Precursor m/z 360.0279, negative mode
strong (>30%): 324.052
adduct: [M+Cl]-
neutral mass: 325.0596
formula: C12H14F3NO4S
groups: alcohol; sulfonamide; benzene ring; trifluoromethyl
smiles: O=S(=O)(NCC1(O)CCOC1)c1ccc(C(F)(F)F)cc1
instrument: Orbitrap ID-X
collision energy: NCE 15
